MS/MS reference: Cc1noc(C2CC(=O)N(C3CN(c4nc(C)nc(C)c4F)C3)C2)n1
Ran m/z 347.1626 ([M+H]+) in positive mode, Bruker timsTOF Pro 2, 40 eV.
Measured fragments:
>30% at m/z 154.078 [C7H9FN3+],180.094 [C9H11FN3+].
5-30% at m/z 113.052 [C5H6FN2+],122.060 [C7H8NO+],125.051 [C6H6FN2+],160.088.
<5% at m/z 119.061 [C7H7N2+],139.067 [C7H8FN2+],142.078 [C6H9FN3+],151.051 [C7H7N2O2+],245.120 [C13H14FN4+],347.163 [C16H20FN6O2+].
Collision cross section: 185.5
